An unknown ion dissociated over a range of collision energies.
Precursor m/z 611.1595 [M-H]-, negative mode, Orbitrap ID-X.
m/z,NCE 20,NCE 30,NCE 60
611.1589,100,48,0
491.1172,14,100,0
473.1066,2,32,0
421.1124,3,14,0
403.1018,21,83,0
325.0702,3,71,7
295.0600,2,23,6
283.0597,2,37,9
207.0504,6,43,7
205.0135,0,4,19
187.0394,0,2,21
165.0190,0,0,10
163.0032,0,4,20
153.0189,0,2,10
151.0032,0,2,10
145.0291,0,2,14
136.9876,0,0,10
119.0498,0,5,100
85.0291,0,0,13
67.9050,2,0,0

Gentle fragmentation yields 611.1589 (C27H31O16-) as the main ion, while stronger fragmentation makes 119.0498 (C8H7O-) the main ion.
1. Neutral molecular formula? C27H32O16
2. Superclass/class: Organic oxygen compounds > Organooxygen compounds > Carbohydrates and carbohydrate conjugates
3. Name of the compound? Hydroxysafflor Yellow A
4. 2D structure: O=C1C(=C(O)C=Cc2ccc(O)cc2)C(O)=C(C2OC(CO)C(O)C(O)C2O)C(=O)C1(O)C1OC(CO)C(O)C(O)C1O
5. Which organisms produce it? Carthamus tinctorius
